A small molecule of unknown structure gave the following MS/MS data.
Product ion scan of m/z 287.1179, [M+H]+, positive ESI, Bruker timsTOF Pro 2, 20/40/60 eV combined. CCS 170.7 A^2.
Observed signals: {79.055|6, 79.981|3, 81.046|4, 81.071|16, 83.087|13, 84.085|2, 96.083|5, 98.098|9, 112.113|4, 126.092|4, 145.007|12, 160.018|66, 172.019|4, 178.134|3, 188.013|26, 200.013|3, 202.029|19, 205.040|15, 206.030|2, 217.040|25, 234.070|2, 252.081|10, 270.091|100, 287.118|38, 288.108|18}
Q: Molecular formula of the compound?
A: C11H18N4O3S
Q: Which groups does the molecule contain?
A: amide, sulfonamide, pyrazole
Q: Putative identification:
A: 1-{2-oxo-2-[2-(propan-2-yl)azetidin-1-yl]ethyl}-1H-pyrazole-4-sulfonamide
Q: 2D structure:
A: CC(C)C1CCN1C(=O)Cn1cc(S(N)(=O)=O)cn1
